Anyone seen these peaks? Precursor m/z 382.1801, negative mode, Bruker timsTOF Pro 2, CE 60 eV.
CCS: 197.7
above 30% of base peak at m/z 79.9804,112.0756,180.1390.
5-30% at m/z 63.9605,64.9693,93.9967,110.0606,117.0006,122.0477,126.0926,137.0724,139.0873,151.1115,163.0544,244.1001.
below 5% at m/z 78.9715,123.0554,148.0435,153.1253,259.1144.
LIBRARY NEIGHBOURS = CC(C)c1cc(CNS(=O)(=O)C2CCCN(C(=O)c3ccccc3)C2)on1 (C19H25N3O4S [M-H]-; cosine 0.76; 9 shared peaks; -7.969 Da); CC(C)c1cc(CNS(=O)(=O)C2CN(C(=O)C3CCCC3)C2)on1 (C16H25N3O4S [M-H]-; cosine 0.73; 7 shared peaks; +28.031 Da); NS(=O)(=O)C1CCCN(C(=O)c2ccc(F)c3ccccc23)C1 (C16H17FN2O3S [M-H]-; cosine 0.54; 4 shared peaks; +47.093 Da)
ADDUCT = [M-H]-
FORMULA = C18H29N3O4S
SMILES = CC(C)c1cc(CNS(=O)(=O)C2CCCN(C(=O)C3CCCC3)C2)on1
